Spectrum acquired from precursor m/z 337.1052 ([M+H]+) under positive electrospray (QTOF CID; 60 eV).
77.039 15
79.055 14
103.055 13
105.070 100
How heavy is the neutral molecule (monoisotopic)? 336.0966. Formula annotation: C16H20N2O2S2. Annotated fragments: 105.070 C8H9+; 103.055 C8H7+; 79.055 C6H7+; 77.039 C6H5+. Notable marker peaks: 77.039 = phenyl. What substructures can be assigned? sulfonamide, benzene ring, piperidine, thiazole. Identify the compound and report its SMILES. Cc1ccccc1CS(=O)(=O)N1CCCCC1c1nccs1.
